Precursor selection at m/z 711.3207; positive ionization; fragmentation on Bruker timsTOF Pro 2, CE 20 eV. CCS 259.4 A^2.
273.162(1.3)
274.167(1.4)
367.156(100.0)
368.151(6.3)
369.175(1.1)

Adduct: [2M+Na]+
Neutral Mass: 344.1649
Formula: C18H21FN4O2
Precursor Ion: C36H42F2N8NaO4+
